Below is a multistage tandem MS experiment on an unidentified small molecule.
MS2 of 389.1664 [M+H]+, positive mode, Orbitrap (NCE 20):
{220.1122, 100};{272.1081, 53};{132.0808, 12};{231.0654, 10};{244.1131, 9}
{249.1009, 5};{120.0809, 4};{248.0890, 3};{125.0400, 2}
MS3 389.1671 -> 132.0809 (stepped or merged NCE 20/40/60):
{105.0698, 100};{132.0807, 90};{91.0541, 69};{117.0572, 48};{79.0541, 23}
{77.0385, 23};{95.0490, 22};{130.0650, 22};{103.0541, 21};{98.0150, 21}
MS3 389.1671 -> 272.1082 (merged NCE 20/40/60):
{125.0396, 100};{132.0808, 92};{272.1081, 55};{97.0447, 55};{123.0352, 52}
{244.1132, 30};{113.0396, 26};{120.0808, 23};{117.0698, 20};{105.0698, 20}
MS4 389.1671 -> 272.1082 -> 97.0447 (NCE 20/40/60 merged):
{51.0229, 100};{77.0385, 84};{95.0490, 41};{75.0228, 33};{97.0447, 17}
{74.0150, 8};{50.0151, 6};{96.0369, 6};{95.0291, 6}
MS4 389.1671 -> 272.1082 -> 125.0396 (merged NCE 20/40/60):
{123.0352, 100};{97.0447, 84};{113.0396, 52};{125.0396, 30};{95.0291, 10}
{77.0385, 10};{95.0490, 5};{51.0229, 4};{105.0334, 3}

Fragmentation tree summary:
C24H22FN2O2+ -(C15H12FNO2)-> C9H10N+
C24H22FN2O2+ -(C8H7N)-> C16H15FNO2+ -(C10H9NO2)-> C6H6F+
C24H22FN2O2+ -(C8H7N)-> C16H15FNO2+ -(C9H9NO)-> C7H6FO+
Q: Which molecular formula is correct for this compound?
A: C24H21FN2O2
Q: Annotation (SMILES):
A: O=C(COc1ccc(F)cc1)NCC(c1ccccc1)c1c[nH]c2ccccc12
